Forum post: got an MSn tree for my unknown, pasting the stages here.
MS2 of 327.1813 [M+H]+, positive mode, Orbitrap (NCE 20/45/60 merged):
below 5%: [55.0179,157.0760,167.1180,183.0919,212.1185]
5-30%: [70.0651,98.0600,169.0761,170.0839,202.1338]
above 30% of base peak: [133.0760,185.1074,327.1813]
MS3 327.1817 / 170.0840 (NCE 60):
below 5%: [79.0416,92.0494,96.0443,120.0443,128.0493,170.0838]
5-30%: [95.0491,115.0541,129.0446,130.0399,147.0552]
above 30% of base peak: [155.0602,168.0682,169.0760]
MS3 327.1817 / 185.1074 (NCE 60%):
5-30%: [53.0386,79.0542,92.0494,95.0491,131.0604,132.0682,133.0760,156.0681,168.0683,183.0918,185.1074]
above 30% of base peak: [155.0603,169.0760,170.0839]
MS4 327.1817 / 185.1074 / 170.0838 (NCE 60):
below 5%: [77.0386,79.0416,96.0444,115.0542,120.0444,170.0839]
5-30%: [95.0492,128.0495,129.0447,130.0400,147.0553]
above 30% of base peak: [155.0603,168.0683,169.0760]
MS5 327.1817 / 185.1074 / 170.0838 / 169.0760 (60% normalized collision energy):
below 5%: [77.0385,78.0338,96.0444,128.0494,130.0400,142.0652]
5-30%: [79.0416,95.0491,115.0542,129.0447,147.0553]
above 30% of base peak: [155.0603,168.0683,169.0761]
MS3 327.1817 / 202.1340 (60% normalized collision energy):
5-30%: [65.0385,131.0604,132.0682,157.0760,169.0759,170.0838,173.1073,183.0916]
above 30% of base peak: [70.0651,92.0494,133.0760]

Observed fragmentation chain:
C18H23N4O2+, minus C7H13N2O2 gives C11H10N2+
C18H23N4O2+, minus C6H10N2O2 gives C12H13N2+, minus CH3 gives C11H10N2+, minus H gives C11H9N2+
C18H23N4O2+, minus C6H7NO2 gives C12H16N3+
Q: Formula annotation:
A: C18H22N4O2
Q: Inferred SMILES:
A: Cn1c(C2CCCN2C(=O)C2CCCC(=O)N2)nc2ccccc21
